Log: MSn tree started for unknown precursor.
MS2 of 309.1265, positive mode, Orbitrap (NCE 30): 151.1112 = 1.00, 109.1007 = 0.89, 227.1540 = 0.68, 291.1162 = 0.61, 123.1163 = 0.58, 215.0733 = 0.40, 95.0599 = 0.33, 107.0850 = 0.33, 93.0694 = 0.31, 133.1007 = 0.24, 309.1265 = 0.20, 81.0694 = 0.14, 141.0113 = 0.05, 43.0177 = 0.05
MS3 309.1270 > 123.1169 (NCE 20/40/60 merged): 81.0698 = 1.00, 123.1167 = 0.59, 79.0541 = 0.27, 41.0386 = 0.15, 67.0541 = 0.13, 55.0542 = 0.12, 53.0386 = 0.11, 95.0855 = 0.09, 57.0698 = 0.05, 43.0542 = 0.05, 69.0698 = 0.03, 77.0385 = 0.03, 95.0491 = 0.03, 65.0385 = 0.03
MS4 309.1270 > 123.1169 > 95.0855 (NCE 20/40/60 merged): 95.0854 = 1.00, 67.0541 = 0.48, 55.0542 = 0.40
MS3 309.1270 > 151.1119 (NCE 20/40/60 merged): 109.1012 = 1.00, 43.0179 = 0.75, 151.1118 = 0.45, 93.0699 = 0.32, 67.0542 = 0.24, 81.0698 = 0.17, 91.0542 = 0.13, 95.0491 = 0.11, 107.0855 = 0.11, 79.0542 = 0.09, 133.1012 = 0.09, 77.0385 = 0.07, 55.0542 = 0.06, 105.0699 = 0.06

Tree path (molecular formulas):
C15H21N2O3S+ -(C6H6N2O3S)-> C9H15+ -(C2H4)-> C7H11+
C15H21N2O3S+ -(C5H6N2O2S)-> C10H15O+
{"adduct": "[M+H]+", "formula": "C15H20N2O3S", "smiles": "O=C1CC2CCC1(CS(=O)(=O)Nc1ccccn1)C2(C)C"}
